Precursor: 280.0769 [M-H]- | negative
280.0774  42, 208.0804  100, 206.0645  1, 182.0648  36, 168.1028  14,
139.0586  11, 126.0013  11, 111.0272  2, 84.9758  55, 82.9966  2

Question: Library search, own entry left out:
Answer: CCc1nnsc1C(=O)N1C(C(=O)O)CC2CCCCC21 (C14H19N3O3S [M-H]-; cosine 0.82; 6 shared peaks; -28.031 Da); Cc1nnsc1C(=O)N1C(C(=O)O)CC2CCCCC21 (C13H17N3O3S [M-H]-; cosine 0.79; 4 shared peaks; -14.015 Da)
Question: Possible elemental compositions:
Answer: C12H15N3O3S (+2.7 ppm), C13H8FN7 (+5.9 ppm), C8H15N3O8 (-6.2 ppm), C12H18ClF2NS (+9.0 ppm); 32 CHNOPSFCl formulas within 10 ppm
Question: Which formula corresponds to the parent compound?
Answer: C12H15N3O3S
Question: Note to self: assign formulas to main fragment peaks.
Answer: 168.1028 C9H14NO2-
Question: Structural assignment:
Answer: O=C(O)C1CC2CCCCC2N1C(=O)c1cnns1
Question: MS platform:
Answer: Bruker timsTOF Pro 2
Question: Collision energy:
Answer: stepped 20/40/60 eV
Question: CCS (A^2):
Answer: 161.1
